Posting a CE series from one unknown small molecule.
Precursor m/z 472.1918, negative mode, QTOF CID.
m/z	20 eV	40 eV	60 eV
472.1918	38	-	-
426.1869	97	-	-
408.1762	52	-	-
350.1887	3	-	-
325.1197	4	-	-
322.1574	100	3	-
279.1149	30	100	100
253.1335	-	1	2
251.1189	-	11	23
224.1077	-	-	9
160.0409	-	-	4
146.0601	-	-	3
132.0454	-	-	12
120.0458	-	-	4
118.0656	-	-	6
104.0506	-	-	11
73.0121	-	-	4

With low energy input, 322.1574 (C19H20N3O2-) is the prominent product ion; with high energy input, 279.1149 (C17H15N2O2-) is.
Q: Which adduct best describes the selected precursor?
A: [M+HCOO]-
Q: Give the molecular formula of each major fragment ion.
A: 426.1869 C23H28N3O3S-, 408.1762 C23H26N3O2S-, 322.1574 C19H20N3O2-, 279.1149 C17H15N2O2-, 251.1189 C16H15N2O-, 132.0454 C8H6NO-, 104.0506 C7H6N-
Q: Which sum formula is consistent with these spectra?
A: C23H29N3O3S
Q: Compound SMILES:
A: Cc1ccc(CNC(=O)c2cccc(CNC(=O)N3CCS(=O)CC(C)C3)c2)cc1
